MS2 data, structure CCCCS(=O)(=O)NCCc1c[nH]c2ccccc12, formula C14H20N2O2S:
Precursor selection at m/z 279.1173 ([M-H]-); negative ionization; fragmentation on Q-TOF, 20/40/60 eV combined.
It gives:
(78.9740 19); (79.9819 23); (136.0436 100); (279.1177 21)
CCS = 158.5
